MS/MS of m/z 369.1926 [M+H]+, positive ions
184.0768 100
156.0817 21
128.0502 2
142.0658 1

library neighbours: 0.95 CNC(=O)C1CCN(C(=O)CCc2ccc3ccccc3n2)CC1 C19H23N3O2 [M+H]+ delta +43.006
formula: C20H24N4O3
rdbe: 11
smiles: CNC(=O)C1CCCN1C(=O)CNC(=O)CCc1ccc2ccccc2n1
instrument: Bruker timsTOF Pro 2
collision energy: 40 eV
ccs: 183.8
